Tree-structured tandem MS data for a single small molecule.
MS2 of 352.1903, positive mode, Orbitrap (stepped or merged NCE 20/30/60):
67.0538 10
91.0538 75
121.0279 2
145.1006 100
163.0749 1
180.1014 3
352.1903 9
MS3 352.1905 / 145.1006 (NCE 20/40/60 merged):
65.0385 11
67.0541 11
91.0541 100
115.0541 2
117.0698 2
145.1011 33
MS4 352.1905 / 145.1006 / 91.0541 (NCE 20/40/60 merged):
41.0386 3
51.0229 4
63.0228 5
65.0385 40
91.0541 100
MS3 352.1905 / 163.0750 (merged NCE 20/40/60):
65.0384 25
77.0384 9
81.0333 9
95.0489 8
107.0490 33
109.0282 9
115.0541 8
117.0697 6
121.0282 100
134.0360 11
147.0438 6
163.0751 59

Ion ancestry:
C22H26NO3+, minus C11H13NO3 gives C11H13+, minus C4H6 gives C7H7+
C22H26NO3+, minus C12H15NO gives C10H11O2+
1. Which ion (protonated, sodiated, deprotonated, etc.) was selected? [M+H]+
2. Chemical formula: C22H25NO3
3. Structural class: Benzene and substituted derivatives / Phenylacetamides
4. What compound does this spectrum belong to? N-[1-(2,3-dihydro-1,4-benzodioxin-2-yl)ethyl]-1-phenylcyclopentanecarboxamide
5. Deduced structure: CC(NC(=O)C1(c2ccccc2)CCCC1)C1COc2ccccc2O1
